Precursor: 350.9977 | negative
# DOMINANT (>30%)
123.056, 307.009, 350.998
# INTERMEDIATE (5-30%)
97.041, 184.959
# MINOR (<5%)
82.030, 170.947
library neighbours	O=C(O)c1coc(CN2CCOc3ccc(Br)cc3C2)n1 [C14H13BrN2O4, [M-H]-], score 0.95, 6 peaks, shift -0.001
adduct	[M-H]-
formula	C14H13BrN2O4
smiles	O=C(O)c1coc(CN2CCOc3cc(Br)ccc3C2)n1
name	2-[(8-bromo-2,3,4,5-tetrahydro-1,4-benzoxazepin-4-yl)methyl]-1,3-oxazole-4-carboxylic acid
instrument	Bruker timsTOF Pro 2
collision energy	20 eV
ccs	180.7
